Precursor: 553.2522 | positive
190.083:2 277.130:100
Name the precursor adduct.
[2M+H]+
Which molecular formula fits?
C13H16N4O3
Peak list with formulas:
277.130 C13H17N4O3+
What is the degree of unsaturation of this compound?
8
MS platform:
Bruker timsTOF Pro 2
CE:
20 eV
CCS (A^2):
210.8
